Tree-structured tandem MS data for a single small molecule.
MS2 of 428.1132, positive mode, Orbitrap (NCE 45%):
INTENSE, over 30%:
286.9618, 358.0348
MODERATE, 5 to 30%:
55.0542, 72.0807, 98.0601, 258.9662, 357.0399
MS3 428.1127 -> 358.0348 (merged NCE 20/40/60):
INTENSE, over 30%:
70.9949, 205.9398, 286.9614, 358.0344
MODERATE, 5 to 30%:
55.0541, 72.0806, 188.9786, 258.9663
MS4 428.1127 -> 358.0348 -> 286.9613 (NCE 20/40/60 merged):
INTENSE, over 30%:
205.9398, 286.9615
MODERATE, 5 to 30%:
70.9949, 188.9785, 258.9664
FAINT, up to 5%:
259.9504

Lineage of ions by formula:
C18H26N3O3S3+ -(C5H10)-> C13H16N3O3S3+ -(C4H9N)-> C9H7N2O3S3+
1. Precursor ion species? [M+H]+
2. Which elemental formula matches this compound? C18H25N3O3S3
3. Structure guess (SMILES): CCC(C)(C)NS(=O)(=O)c1cc(-c2nc(C)c(C(=O)N3CCCC3)s2)cs1
4. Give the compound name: 4-[4-METHYL-5-(PYRROLIDINE-1-CARBONYL)-1,3-THIAZOL-2-YL]-N-(2-METHYLBUTAN-2-YL)THIOPHENE-2-SULFONAMIDE
